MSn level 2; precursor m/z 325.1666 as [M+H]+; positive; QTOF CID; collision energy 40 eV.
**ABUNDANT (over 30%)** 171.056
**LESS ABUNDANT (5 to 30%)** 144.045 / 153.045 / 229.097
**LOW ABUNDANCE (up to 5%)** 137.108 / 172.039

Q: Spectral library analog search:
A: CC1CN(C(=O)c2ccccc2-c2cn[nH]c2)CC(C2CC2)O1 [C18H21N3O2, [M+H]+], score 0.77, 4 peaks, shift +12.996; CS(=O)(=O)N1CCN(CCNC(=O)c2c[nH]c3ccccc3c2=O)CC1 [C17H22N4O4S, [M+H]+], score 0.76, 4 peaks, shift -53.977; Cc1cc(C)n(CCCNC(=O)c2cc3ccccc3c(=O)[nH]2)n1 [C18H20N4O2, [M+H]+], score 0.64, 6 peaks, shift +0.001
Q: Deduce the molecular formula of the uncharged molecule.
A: C18H20N4O2
Q: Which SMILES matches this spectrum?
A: Cc1cc(C)n(CC(C)NC(=O)c2cc3ccccc3c(=O)[nH]2)n1
Q: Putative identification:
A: N-[1-(3,5-dimethyl-1H-pyrazol-1-yl)propan-2-yl]-1-oxo-1,2-dihydroisoquinoline-3-carboxamide
